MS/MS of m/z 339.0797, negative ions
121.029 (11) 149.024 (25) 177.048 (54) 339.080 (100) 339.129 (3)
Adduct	[M-H]-
Candidate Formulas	C21H12F4 (-1.6 ppm), C18H16N2O3S (-3.5 ppm), C18H13F5O (-4.9 ppm); 48 CHNOPSFCl formulas within 5 ppm
Formula	C18H16N2O3S
Smiles	CCc1cccc2sc(NC(=O)C3COc4ccccc4O3)nc12
Instrument	Orbitrap ID-X
Collision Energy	20% (normalized)
